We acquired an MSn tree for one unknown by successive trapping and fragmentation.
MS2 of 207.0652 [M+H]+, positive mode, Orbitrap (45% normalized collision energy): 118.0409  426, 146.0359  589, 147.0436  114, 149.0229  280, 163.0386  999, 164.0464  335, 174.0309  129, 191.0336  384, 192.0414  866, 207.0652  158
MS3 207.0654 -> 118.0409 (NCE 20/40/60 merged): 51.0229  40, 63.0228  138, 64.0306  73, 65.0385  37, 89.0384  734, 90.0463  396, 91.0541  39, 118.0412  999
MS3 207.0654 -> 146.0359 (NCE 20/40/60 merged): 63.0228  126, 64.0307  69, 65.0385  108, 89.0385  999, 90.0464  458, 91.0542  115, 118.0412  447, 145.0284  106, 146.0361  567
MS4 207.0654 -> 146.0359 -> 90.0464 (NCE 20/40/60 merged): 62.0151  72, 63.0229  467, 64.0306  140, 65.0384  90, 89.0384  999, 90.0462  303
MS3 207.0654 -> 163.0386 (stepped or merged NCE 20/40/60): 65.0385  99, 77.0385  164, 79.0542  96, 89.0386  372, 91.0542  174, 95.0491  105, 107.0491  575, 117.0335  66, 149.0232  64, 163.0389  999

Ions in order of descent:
C11H11O4+ -(C3H5O3)-> C8H6O+
C11H11O4+ -(C2H5O2)-> C9H6O2+ -(C2O2)-> C7H6+
C11H11O4+ -(C2H4O)-> C9H7O3+
{"formula": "C11H10O4", "class": "Phenylpropanoids and polyketides / Coumarins and derivatives", "np_class": "Shikimates and Phenylpropanoids > Coumarins", "smiles": "COc1ccc2ccc(=O)oc2c1OC", "name": "7,8-Dimethoxycoumarin", "reported_from": "Citrus medica, Citrus maxima"}
